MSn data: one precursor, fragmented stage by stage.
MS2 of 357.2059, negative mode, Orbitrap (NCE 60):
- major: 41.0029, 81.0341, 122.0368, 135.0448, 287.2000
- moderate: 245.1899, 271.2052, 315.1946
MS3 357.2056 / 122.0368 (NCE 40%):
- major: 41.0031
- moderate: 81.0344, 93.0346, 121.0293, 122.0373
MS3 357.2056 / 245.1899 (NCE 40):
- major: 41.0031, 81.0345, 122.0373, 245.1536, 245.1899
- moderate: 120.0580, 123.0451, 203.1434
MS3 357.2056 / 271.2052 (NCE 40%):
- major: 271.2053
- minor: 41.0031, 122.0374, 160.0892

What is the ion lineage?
C22H29O4-, minus C15H23O2 gives C7H6O2-
ADDUCT	[M-H]-
FORMULA	C22H30O4
CLASS	Phenols / Benzenediols
SMILES	C(CCCCCCCCCc1cc(O)cc(O)c1)c1cc(O)cc(O)c1
NAME	5-(10-(3,5-Dihydroxyphenyl)decyl)benzene-1,3-diol
